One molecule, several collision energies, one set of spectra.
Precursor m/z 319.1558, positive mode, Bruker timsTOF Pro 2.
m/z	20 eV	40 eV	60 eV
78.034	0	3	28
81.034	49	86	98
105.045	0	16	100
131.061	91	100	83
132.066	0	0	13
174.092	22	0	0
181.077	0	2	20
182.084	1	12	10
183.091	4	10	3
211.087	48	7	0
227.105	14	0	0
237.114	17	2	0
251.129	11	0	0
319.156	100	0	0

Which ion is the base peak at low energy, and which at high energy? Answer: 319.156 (C19H19N4O+) and 105.045 (C6H5N2+), respectively.
Adduct: [M+H]+
Fragments: 251.129 C15H15N4+; 237.114 C14H13N4+; 227.105 C13H13N3O+; 211.087 C13H11N2O+; 182.084 C12H10N2+; 181.077 C12H9N2+; 131.061 C8H7N2+; 105.045 C6H5N2+
Formula: C19H18N4O
Smiles: c1cncc(CN(Cc2cn3ccccc3n2)Cc2ccco2)c1
Name: [(furan-2-yl)methyl]({imidazo[1,2-a]pyridin-2-yl}methyl)[(pyridin-3-yl)methyl]amine
